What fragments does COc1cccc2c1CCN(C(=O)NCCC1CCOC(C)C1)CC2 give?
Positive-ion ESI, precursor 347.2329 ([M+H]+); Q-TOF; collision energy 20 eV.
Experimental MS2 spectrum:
m/z: 161.097 162.093 178.123 204.102 347.233
abundance: 6 4 29 100 58
assignment: [C11H13O+] [C10H12NO+] [C11H16NO+] [C12H14NO2+] [C20H31N2O3+]
